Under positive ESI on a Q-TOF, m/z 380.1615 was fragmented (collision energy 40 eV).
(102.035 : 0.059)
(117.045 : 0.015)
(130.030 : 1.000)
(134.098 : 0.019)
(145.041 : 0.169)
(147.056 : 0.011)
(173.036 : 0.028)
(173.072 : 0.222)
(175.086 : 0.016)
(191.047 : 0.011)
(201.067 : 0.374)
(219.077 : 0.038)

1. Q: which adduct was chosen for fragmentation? [M+H]+
2. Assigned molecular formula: C21H21N3O4
3. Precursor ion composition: C21H22N3O4+
4. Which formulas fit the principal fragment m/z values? 219.077 C11H11N2O3+; 201.067 C11H9N2O2+; 173.072 C10H9N2O+; 145.041 C8H5N2O+; 130.030 C8H4NO+; 102.035 C7H4N+
5. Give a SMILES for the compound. CCn1nc(C(=O)OCC(=O)Nc2cc(C)ccc2C)c2ccccc2c1=O
